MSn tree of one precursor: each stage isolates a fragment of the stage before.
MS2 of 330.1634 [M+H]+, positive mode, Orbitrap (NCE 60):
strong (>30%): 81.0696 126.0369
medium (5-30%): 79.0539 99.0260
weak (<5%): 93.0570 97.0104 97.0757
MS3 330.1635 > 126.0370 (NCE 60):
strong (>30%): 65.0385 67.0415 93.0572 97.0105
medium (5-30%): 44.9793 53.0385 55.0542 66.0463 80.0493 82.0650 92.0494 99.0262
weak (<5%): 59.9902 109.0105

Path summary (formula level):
C18H24N3OS+ -(C12H16N2O)-> C6H8NS+
formula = C18H23N3OS
smiles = Cc1cc(C)n(C(CNC(=O)C2CC=CCC2)c2cccs2)n1
